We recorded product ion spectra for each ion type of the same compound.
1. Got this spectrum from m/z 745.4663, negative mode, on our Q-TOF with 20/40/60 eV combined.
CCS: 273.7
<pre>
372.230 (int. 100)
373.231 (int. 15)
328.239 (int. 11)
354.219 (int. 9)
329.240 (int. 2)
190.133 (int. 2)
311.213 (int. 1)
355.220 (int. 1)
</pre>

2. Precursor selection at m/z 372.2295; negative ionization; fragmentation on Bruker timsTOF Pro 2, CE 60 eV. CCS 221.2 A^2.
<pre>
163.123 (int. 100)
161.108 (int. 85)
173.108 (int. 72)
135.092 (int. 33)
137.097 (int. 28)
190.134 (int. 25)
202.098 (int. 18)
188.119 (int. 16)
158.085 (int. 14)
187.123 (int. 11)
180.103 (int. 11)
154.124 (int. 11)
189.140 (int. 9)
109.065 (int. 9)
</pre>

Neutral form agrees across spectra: 373.2368 from 745.4663 as [2M-H]-; 373.2368 from 372.2295 as [M-H]-.
formula: C21H31N3O3
fragments: from the [M-H]- precursor, 173.108 C11H13N2-, 163.123 C10H15N2-, 161.108 C10H13N2-, 137.097 C9H13O-, 135.092 C8H11N2-
smiles: CC(C)(C)c1ncc2c(n1)CCN(C(=O)CC1(CC(=O)O)CCCCC1)C2
